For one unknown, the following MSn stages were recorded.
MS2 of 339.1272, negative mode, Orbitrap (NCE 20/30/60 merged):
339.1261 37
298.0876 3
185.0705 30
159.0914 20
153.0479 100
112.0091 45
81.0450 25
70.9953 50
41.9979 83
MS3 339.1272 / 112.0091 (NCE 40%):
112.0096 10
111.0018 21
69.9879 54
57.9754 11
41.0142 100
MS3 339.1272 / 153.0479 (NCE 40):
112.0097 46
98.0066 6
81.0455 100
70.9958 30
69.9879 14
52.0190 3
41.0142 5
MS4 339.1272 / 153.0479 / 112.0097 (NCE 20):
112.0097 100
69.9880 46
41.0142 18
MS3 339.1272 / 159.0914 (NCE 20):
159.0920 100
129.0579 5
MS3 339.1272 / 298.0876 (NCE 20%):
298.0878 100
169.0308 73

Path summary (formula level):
C18H19N4OS-, minus C14H15N2O gives C4H4N2S-
Which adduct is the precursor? [M-H]-. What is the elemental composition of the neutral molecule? C18H20N4OS. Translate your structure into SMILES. Cc1nc(NC2CC2)sc1C(=O)NCCc1c[nH]c2ccccc12. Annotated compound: 2-(cyclopropylamino)-N-[2-(1H-indol-3-yl)ethyl]-4-methyl-1,3-thiazole-5-carboxamide.
